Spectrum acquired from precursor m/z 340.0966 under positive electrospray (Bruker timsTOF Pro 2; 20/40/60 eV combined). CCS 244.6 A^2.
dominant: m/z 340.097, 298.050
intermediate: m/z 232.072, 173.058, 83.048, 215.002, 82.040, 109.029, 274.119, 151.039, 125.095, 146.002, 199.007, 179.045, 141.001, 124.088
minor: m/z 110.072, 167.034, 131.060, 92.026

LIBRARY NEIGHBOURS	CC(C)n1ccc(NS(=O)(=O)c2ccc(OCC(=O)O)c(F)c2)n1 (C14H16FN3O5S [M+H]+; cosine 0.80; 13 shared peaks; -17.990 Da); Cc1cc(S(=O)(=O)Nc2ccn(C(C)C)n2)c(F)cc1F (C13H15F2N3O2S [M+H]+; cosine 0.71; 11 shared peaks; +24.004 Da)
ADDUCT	[M+H]+
CANDIDATE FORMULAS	C9H20F2NO8P (-0.4 ppm), C14H17N3O5S (+1.3 ppm), C10H16F2N5O4P (-4.3 ppm), C12H20ClFN3O3P (-6.4 ppm), C13H20Cl2FN3O2 (-6.9 ppm); 86 CHNOPSFCl formulas within 10 ppm
FORMULA	C14H17N3O5S
FRAGMENTS	298.050 C11H12N3O5S+; 215.002 C8H7O5S+; 199.007 C8H7O4S+; 151.039 C8H7O3+; 146.002 C3H4N3O2S+; 141.001 C6H5O2S+; 124.088 C6H10N3+; 82.040 C3H4N3+
SMILES	CC(C)n1ccc(NS(=O)(=O)c2ccc(OCC(=O)O)cc2)n1
